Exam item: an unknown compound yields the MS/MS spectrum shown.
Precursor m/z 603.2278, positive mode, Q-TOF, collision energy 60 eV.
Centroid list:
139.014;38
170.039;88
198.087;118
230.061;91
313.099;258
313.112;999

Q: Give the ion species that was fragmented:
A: [2M+Na]+
Q: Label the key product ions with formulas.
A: 230.061 C11H13NNaOS+; 198.087 C11H13NNaO+; 170.039 C6H8N3OS+
Q: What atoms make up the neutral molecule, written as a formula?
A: C14H18N4OS
Q: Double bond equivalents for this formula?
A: 8
Q: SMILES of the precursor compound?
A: CC(Sc1nncn1C)C(=O)NCCc1ccccc1
